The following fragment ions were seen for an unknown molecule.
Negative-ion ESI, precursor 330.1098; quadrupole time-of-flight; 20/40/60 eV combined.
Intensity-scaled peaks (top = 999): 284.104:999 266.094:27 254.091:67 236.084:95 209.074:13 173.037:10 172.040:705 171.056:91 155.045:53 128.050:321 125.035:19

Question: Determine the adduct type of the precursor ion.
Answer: [M+HCOO]-
Question: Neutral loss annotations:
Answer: CH2O2 (formic acid from the adduct) to 284.104
Question: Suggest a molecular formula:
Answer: C15H15N3O3
Question: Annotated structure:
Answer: NC(=O)C1COCCN1C(=O)c1ccc2ncccc2c1
Question: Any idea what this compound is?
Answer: 4-(quinoline-6-carbonyl)morpholine-3-carboxamide
